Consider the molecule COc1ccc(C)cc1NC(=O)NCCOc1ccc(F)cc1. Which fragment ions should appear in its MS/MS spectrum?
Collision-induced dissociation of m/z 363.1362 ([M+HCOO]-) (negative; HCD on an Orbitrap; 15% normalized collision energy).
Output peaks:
1) 44.9977(1000)
2) 61.9877(67)
3) 111.0245(378)
4) 136.0760(39)
5) 317.1296(79)
